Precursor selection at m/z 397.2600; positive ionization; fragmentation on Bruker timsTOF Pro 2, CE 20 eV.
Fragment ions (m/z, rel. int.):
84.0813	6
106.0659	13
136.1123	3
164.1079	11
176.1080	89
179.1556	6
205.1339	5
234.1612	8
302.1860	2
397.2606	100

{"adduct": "[M+H]+", "precursor_ion": "C23H33N4O2+", "fragments": "234.1612 C13H20N3O+; 179.1556 C11H19N2+; 176.1080 C11H14NO+; 164.1079 C10H14NO+; 106.0659 C7H8N+", "formula": "C23H32N4O2", "rdbe": "10", "groups": "amide, urea, benzene ring, piperidine", "smiles": "n1(C2CCN(C(=O)NCc3ccc(NC(=O)C(C)C)cc3)CC2)c(C)ccc1C", "name": "4-(2,5-dimethyl-1H-pyrrol-1-yl)-N-{[4-(2-methylpropanamido)phenyl]methyl}piperidine-1-carboxamide"}
